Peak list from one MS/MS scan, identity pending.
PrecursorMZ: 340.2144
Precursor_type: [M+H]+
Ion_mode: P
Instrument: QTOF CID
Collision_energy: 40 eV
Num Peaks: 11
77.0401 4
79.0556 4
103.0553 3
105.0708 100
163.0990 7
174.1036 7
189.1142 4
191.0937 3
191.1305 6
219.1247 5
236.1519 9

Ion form [M+H]+; neutral M computed as 340.2144 - 1.0073 = 339.2071.
Mass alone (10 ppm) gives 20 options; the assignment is C19H25N5O, error +3.6 ppm, RDBE 10.
What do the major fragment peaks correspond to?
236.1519 C11H18N5O+, loss of C8H8
191.1305 C10H15N4+, loss of C9H11NO
174.1036 C10H12N3+, loss of C9H14N2O
163.0990 C8H11N4+, loss of C11H15NO
105.0708 C8H9+, loss of C11H17N5O
Explained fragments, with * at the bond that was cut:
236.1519 *NC1CCN(c2nc(C(N)=O)nc(C)c2C)C1
191.1305 *NC1CCN(c2nc(*)nc(C)c2C)C1
174.1036 *c1nc(C)c(C)c(N2CCC(*)C2)n1
105.0708 *Cc1ccc(C)cc1
What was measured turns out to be Cc1ccc(CNC2CCN(c3nc(C(N)=O)nc(C)c3C)C2)cc1, i.e. C19H25N5O.
